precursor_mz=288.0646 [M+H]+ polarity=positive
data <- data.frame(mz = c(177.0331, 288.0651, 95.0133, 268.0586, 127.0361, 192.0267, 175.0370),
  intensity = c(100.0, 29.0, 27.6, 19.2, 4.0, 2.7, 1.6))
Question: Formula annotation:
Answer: C13H9F4NO2
Question: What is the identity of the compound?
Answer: N-[2,2,2-trifluoro-1-(4-fluorophenyl)ethyl]furan-2-carboxamide
Question: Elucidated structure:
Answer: FC(F)(F)C(NC(=O)c1ccco1)c1ccc(F)cc1
Question: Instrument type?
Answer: Bruker timsTOF Pro 2
Question: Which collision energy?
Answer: 20 eV
Question: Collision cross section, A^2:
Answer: 155.4
